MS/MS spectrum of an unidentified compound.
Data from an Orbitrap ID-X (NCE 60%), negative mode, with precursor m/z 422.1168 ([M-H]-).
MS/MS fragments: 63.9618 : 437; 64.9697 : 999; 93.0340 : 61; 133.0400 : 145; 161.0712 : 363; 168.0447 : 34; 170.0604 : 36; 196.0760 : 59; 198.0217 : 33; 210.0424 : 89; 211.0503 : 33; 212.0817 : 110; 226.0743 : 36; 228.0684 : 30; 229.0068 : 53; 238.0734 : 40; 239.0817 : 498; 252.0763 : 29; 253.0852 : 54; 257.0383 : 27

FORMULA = C22H21N3O4S
GROUPS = lactam, sulfonamide, benzene ring, pyridine
SMILES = c1cnc2c(c1)Oc1ccc(S(=O)(=O)NCc3cccc(C)c3)cc1C(=O)N2CC
